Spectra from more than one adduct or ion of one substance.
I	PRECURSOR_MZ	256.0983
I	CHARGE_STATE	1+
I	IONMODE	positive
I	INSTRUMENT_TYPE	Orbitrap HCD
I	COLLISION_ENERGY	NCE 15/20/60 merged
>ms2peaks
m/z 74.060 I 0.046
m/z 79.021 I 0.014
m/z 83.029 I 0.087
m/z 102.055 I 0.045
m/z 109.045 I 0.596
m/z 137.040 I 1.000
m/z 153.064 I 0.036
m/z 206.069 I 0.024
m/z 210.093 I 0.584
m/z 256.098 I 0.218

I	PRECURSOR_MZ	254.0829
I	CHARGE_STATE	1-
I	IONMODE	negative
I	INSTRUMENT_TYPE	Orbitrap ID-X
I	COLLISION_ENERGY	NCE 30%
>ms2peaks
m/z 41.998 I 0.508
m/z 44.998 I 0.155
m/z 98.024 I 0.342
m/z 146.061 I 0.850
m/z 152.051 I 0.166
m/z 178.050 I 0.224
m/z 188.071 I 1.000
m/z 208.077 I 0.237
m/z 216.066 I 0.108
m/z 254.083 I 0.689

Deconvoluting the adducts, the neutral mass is 255.0910 from 256.0983 as [M+H]+, 255.0902 from 254.0829 as [M-H]-.
formula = C12H14FNO4
fragments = from the [M-H]- precursor, 208.077 C11H11FNO2-; 188.071 C11H10NO2-; 146.061 C9H8NO-; 98.024 C4H4NO2-; 41.998 CNO-
smiles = Cc1ccc(F)c(C(=O)NCC(C)(O)C(=O)O)c1
